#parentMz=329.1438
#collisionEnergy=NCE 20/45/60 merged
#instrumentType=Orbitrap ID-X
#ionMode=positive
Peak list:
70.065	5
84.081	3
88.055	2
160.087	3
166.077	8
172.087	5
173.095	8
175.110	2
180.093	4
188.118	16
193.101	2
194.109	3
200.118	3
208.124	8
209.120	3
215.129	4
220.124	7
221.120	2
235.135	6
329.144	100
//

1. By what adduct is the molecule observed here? [M+H]+
2. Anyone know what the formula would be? C14H21FN4O2S
3. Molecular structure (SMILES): CN(C1CCN(c2ncnc(C3CC3)c2F)CC1)S(C)(=O)=O
